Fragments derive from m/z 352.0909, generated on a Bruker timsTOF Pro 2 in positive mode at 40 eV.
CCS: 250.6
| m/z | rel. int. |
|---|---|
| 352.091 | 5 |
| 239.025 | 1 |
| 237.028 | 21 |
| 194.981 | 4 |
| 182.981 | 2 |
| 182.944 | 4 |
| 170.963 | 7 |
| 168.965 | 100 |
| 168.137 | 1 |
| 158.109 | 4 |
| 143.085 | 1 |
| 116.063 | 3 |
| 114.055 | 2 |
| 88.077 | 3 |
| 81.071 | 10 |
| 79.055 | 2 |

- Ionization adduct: [M+H]+
- what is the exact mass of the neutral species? 351.0834
- Formula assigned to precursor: C17H23BrNO2+
- Dominant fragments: 237.028 C12H14Br+; 194.981 C9H8Br+; 168.965 C7H6Br+; 158.109 C12H14+; 81.071 C6H9+
- Any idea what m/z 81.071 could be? C6H9+
- Mass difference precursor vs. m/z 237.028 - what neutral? C5H9NO2
- Which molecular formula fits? C17H22BrNO2
- Unsaturation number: 7
- Groups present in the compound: amide; alcohol; benzene ring; aryl bromide
- Enter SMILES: O=C(N1CC(CO)C1)C1(c2cccc(Br)c2)CCCCC1
